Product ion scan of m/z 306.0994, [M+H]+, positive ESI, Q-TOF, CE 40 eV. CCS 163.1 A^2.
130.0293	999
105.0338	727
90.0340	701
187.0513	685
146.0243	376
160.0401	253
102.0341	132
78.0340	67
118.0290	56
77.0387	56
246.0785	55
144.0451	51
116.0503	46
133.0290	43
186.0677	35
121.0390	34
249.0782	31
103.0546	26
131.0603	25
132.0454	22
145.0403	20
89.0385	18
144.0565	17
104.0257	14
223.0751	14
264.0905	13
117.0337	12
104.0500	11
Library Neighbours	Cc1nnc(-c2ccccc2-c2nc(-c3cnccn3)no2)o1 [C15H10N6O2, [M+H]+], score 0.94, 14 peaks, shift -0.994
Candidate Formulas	C16H11N5O2 (+2.8 ppm), C16H19NOS2 (+4.3 ppm), C11H19F4NS2 (+8.6 ppm); 46 CHNOPSFCl formulas within 10 ppm
Formula	C16H11N5O2
Diagnostic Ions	77.0387 = phenyl
Groups	benzene ring, pyridine
Smiles	Cc1nnc(-c2ccccc2-c2nc(-c3ccccn3)no2)o1
